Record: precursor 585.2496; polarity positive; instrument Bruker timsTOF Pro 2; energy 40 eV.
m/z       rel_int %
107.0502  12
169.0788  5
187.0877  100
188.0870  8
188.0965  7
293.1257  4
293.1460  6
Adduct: [2M+H]+
Formula: C18H16N2O2
Fragments: 187.0877 C11H11N2O+; 169.0788 C11H9N2+; 107.0502 C7H7O+
Diagnostic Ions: 107.0502 = hydroxybenzyl
Smiles: CN(Cc1ccc(O)cc1)C(=O)c1nccc2ccccc12
